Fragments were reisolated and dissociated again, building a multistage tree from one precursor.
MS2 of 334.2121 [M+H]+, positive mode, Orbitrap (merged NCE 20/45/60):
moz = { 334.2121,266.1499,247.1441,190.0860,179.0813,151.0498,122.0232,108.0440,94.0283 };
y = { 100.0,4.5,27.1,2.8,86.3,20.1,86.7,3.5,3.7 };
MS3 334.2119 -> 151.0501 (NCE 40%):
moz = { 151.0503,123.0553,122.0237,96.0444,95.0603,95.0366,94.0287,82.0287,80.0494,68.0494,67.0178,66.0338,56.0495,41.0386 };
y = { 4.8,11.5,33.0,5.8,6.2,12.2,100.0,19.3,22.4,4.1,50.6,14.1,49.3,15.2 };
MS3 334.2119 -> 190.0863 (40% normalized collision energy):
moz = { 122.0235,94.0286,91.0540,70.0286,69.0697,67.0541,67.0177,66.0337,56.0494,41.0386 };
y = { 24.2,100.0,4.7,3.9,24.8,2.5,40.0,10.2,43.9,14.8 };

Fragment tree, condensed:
C18H28N3O3+ -(C11H21NO)-> C7H7N2O2+
C18H28N3O3+ -(C7H16N2O)-> C11H12NO2+
- Determine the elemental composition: C18H27N3O3
- Any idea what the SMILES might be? O=C(NCCCN1CCOCC1)c1ccnc(OC2CCCC2)c1
